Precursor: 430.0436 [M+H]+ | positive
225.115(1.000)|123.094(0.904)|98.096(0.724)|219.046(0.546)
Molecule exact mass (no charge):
429.0358
Formula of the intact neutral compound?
C16H20BrN3O4S
Composition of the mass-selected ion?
C16H21BrN3O4S+
2D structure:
COc1ccc(S(=O)(=O)NC2(c3noc(C)n3)CCCCC2)cc1Br
Instrument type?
Bruker timsTOF Pro 2
CE:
20/40/60 eV combined
CCS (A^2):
205.6
